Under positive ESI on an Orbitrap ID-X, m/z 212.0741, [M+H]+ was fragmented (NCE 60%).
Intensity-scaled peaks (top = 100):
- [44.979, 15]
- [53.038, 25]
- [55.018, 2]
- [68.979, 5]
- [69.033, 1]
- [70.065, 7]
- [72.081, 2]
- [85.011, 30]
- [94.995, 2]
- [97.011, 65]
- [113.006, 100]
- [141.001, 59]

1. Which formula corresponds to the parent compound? C10H13NO2S
2. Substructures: carboxylic acid, tertiary amine, pyrrolidine, thiophene
3. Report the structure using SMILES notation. C1CCN(Cc2ccc(C(=O)O)s2)C1
